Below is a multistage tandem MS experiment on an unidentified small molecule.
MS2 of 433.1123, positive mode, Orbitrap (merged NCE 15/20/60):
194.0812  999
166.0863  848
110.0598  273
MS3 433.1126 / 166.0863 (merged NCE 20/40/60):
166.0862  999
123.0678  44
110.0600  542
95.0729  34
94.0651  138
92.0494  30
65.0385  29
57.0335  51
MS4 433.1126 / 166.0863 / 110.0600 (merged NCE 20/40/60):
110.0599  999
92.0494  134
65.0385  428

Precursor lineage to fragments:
C21H26BrN2O3+, minus C12H14BrNO gives C9H12NO2+, minus C3H4O gives C6H8NO+
How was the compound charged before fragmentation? [M+H]+
What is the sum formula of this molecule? C21H25BrN2O3
Resolved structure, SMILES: Cc1ccn(CC(C)(O)C(=O)N2CCC(c3ccc(Br)cc3)CC2)c(=O)c1
